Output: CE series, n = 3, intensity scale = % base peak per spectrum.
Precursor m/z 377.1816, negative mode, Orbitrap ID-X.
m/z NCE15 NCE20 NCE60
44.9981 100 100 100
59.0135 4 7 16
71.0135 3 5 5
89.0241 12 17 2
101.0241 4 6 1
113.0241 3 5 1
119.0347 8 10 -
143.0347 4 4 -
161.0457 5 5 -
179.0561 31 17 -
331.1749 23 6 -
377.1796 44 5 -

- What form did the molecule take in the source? [M+HCOO]-
- Main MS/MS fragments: 331.1749 C16H27O7-, 179.0561 C6H11O6-, 119.0347 C4H7O4-, 89.0241 C3H5O3-, 59.0135 C2H3O2-, 44.9981 CHO2-
- Neutral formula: C16H28O7
- Tentative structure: CC(C)C1=CCC(C)(O)C(OC2OC(CO)C(O)C(O)C2O)C1
